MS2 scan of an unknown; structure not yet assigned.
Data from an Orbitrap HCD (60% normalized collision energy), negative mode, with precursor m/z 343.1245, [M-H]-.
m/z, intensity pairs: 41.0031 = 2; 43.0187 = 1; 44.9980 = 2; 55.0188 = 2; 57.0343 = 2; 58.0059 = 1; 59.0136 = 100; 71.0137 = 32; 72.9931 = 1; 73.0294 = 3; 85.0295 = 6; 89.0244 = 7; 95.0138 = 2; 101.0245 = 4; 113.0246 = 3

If [M-H]- is correct, the neutral compound is 343.1245 + 1.0073 = 344.1318 Da.
Entry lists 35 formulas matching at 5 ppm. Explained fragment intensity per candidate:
C14H21FN4O3S -0.2 ppm, 100%
C12H24O11 -0.2 ppm, 97%
C17H26ClO3P +2.8 ppm, 100%
C11H19F3N4O5 +3.0 ppm, 100%
C13H20N4O7 -4.1 ppm, 100%
Candidate C12H24O11 preferred (-0.2 ppm, RDBE 1); candidates such as C13H20N4O7 achieve the same coverage only with more heteroatom kinds.
MS2 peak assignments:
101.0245 C4H5O3-, loss of C8H18O8
89.0244 C3H5O3-, loss of C9H18O8
85.0295 C4H5O2-, loss of C8H18O9
71.0137 C3H3O2-, loss of C9H20O9
59.0136 C2H3O2-, loss of C10H20O9; acetate or sugar cross-ring ion
Substructure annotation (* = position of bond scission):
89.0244 *C(O)C(O)CO
Spectrum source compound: OC1C(CO)OC(OC(C(O)CO)C(O)C(O)CO)C(O)C1O, C12H24O11.
Predicted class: Lipids and lipid-like molecules > Fatty Acyls > Fatty acyl glycosides
